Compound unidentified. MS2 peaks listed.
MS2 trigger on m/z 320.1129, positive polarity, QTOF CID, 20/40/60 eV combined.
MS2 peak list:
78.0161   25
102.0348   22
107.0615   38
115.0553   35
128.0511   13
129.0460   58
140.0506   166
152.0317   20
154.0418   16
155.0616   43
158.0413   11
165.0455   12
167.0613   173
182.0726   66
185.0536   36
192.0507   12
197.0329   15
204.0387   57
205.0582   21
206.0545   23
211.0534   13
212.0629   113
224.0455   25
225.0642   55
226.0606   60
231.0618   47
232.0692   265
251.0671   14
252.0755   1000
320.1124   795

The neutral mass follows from [M+H]+ as 320.1129 - 1.0073 = 319.1056 Da.
Of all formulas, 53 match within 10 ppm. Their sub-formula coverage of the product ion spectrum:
C10H18FN7S2 +2.2 ppm, 78%
C15H12F3N5 +3.6 ppm, 93%
C8H20F2N5O2PS +4.0 ppm, 78%
C9H14FN7O5 +4.9 ppm, 88%
C7H16F3N7O2S +5.6 ppm, 78%
The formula C15H12F3N5 best accounts for the observed fragments, at +3.6 ppm and RDBE 11.
Fragment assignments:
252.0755 C12H9F3N3+, loss of C3H4N2
232.0692 C12H8F2N3+, loss of C3H5FN2
226.0606 C10H7F3N3+, loss of C5H6N2
225.0642 C11H8F3N2+, loss of C4H5N3
212.0629 C12H7FN3+, loss of C3H6F2N2
204.0387 C10H4F2N3+, loss of C5H9FN2
182.0726 C11H8N3+, loss of C4H5F3N2
167.0613 C11H7N2+, loss of C4H6F3N3
129.0460 C8H5N2+, loss of C7H8F3N3
Fragment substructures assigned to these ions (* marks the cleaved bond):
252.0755 *C1CN(c2nc(C(F)(F)F)nc3ccccc23)C1
182.0726 *c1nc(N2CC(*)C2)c2ccccc2n1
129.0460 *c1nc(*)c2ccccc2n1
Hence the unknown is c1cnn(C2CN(c3nc(C(F)(F)F)nc4ccccc34)C2)c1, corresponding to C15H12F3N5.
